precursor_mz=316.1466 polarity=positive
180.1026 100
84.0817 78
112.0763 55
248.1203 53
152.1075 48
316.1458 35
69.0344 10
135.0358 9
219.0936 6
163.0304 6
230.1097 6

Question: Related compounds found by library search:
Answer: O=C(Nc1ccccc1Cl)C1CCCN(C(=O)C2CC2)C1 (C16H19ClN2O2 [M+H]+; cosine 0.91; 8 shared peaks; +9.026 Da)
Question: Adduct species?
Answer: [M+H]+
Question: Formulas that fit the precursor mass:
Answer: C15H23FNO3P (-2.0 ppm), C9H20ClF2N7O (+2.3 ppm), C17H18FN3O2 (+3.2 ppm), C20H17N3O (+6.9 ppm); 36 CHNOPSFCl formulas within 10 ppm
Question: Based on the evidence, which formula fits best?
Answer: C17H18FN3O2
Question: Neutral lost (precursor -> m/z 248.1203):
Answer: C4H4O
Question: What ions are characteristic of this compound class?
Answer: 84.0817 = tetrahydropyridinium (piperidine type)
Question: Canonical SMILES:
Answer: N#Cc1cc(NC(=O)C2CCCN(C(=O)C3CC3)C2)ccc1F
Question: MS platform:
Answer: Bruker timsTOF Pro 2
Question: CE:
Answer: 20/40/60 eV combined
Question: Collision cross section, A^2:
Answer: 179.2
